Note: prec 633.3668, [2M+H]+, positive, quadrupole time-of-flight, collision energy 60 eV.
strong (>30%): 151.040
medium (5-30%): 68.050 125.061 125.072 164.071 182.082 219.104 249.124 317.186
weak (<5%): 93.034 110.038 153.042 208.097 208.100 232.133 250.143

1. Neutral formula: C18H24N2O3
2. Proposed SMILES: COc1cc(C(=O)N(C)C(C)CC#N)ccc1OC1CCCC1
